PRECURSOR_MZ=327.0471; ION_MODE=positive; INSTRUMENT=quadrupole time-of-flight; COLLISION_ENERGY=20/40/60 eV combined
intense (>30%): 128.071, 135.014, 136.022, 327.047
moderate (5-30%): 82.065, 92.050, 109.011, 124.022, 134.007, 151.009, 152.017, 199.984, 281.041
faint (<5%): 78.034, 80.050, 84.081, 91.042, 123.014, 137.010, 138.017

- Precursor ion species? [M+H]+
- Monoisotopic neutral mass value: 326.0395
- Report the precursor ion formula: C13H15N2O4S2+
- Determine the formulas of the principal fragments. 136.022 C7H6NS+, 135.014 C7H5NS+, 128.071 C6H10NO2+
- Looking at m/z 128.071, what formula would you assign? C6H10NO2+
- The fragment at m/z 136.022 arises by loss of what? C6H9NO4S
- What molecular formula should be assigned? C13H14N2O4S2
- Rings/DBs: 8
- Substructure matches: carboxylic acid; sulfonamide; pyridine; pyrrolidine; thiophene
- Deduced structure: CC1CCC(C(=O)O)N1S(=O)(=O)c1cnc2ccsc2c1
